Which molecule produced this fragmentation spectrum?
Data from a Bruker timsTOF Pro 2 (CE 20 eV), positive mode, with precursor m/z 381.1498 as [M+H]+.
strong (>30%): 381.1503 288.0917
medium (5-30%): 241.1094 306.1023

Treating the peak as [M+H]+ leaves a neutral of 381.1498 - 1.0073 = 380.1425 Da.
Searched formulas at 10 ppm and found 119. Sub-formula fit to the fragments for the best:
C13H19F3N6O4 +1.4 ppm, 100%
C14H24N2O10 -1.5 ppm, 100%
C19H20N6OS +1.6 ppm, 100%
C14H15F3N10 -2.1 ppm, 100%
C16H18F6N4 -2.7 ppm, 100%
C14H24N2O10 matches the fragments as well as C19H20N6OS; still, the formula is C19H20N6OS (+1.6 ppm, RDBE 13).
What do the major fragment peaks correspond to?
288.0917 C13H14N5OS+, loss of C6H7N
241.1094 C13H13N4O+, loss of C6H8N2S
Cleavage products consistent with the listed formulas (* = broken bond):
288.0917 *C(=O)c1ccc(N2CCN(Cc3cscn3)CC2)nn1
Structure: O=C(Nc1ccccc1)c1ccc(N2CCN(Cc3cscn3)CC2)nn1 (C19H20N6OS).
